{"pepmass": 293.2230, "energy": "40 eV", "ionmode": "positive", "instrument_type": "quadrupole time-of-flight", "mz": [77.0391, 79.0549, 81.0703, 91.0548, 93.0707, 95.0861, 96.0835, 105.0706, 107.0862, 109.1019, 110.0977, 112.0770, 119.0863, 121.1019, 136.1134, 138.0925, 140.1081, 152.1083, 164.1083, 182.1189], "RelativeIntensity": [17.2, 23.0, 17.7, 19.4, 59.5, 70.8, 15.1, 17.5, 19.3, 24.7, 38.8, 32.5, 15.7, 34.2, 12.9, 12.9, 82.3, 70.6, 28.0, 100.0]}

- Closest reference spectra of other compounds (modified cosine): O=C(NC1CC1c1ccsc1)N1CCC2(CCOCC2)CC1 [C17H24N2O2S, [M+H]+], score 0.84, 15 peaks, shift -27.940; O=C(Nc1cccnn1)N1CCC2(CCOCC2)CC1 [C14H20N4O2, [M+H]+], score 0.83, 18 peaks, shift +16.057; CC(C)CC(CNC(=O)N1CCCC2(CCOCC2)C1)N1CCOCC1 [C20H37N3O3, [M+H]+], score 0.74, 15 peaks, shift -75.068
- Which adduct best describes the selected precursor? [M+H]+
- Top-ranked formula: C17H28N2O2
- Assign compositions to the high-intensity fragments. 182.1189 C10H16NO2+; 152.1083 C9H14NO+; 140.1081 C8H14NO+; 121.1019 C9H13+; 112.0770 C6H10NO+; 110.0977 C7H12N+; 95.0861 C7H11+; 93.0707 C7H9+
- Elucidated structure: O=C(NC1CC12CCCC2)N1CCC2(CCOCC2)CC1
